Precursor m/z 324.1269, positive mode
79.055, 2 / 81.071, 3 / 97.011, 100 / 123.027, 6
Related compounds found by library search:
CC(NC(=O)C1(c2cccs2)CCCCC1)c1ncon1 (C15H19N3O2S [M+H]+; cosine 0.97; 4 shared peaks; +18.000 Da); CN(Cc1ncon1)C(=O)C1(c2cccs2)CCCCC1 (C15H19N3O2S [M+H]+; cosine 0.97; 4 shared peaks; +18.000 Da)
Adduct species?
[M+H]+
Enter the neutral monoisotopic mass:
323.1191
What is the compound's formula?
C16H21NO4S
What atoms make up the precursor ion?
C16H22NO4S+
Any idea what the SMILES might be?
C1CCCC(C(=O)N2CCOC(C(=O)O)C2)(c2cccs2)C1
Which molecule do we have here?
4-[1-(thiophen-2-yl)cyclohexanecarbonyl]morpholine-2-carboxylic acid
Instrument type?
Bruker timsTOF Pro 2
Which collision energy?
60 eV
Collision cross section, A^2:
167.4
